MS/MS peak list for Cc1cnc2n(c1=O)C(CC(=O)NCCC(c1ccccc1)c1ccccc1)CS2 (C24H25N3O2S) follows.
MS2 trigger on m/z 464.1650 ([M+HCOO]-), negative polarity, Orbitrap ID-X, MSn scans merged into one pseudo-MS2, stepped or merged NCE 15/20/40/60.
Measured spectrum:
       m/z  Abundance Annotation
================================
   41.0144         16
   44.9977        100
  124.0515         53
  150.0670          3   C7H8N3O-
  165.0710          3     C13H9-
  167.0864         17    C13H11-
  235.1237          8
  318.1611         59
